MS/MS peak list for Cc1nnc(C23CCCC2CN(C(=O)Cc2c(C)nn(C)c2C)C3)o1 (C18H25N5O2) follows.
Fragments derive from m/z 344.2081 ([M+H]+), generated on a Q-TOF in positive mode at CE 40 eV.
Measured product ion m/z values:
strong (>30%): 123.0921 [C7H11N2+]
medium (5-30%): 194.1297 [C10H16N3O+] 151.0872 [C8H11N2O+]
weak (<5%): 165.1030 [C9H13N2O+] 344.2089 [C18H26N5O2+]
Ion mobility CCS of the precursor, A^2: 181.0
